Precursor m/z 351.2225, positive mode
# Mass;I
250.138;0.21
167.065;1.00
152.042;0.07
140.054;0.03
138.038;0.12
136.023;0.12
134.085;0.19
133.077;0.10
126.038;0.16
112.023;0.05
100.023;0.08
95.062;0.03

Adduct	[M+H]+
Formula	C18H30N4OS
Smiles	CN(c1nc(CN2CCCCC2C(=O)NC(C)(C)C)cs1)C1CC1
Name	N-tert-butyl-1-({2-[cyclopropyl(methyl)amino]-1,3-thiazol-4-yl}methyl)piperidine-2-carboxamide
Instrument	Bruker timsTOF Pro 2
Collision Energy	40 eV
Ccs	186.1
